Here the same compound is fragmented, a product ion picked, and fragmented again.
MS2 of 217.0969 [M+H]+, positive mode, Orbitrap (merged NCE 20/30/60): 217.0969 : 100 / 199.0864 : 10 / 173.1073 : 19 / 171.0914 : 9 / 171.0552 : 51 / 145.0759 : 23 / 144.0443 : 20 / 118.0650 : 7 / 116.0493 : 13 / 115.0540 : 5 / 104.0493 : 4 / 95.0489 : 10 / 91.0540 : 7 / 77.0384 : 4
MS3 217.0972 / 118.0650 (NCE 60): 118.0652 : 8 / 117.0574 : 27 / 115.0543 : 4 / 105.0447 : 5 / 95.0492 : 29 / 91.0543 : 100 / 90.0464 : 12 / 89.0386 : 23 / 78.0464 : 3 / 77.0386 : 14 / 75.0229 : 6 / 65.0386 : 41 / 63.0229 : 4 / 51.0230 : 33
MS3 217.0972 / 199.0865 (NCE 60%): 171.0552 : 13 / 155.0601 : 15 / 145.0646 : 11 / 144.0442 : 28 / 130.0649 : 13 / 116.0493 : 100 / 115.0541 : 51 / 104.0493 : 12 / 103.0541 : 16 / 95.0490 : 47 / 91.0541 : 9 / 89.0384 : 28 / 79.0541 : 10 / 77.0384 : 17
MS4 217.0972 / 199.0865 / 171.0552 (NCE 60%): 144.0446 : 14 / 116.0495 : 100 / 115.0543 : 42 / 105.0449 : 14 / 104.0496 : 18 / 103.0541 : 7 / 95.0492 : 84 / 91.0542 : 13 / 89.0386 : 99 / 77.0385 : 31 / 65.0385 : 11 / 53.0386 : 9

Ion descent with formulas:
C12H13N2O2+, minus H2O gives C12H11N2O+, minus C2H4 gives C10H7N2O+
FORMULA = C12H12N2O2
SMILES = CCn1ncc(C(=O)O)c1-c1ccccc1
